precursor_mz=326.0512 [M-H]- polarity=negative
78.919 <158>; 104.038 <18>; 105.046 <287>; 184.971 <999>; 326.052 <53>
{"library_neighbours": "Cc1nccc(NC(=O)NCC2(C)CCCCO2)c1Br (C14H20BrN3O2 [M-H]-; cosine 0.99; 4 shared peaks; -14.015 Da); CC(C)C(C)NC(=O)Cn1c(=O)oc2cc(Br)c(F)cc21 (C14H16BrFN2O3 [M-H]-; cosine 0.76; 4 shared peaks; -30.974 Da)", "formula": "C13H18BrN3O2", "diagnostic_ions": "78.919 = bromide", "rdbe": "6", "smiles": "COCC1(NC(=O)Nc2ccnc(C)c2Br)CCC1", "name": "1-(3-bromo-2-methylpyridin-4-yl)-3-[1-(methoxymethyl)cyclobutyl]urea", "instrument": "Bruker timsTOF Pro 2", "collision_energy": "stepped 20/40/60 eV", "ccs": "167.9"}
